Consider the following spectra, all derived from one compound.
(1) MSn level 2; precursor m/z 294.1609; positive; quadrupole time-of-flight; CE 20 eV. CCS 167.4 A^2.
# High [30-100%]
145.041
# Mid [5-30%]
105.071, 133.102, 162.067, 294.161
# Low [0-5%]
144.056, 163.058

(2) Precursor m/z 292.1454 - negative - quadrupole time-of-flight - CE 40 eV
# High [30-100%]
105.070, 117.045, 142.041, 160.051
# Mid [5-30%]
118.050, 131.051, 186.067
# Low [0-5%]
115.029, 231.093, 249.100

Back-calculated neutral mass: 293.1536 from 294.1609 as [M+H]+; 293.1527 from 292.1454 as [M-H]-.
- Empirical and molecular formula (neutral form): C18H19N3O
- Assign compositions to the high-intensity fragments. from the [M+H]+ precursor, 162.067 C8H8N3O+; 145.041 C8H5N2O+; 144.056 C8H6N3+; 133.102 C10H13+; 105.071 C8H9+
- Predicted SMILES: Cc1ccccc1CC(C)NC(=O)c1cccc2cn[nH]c12
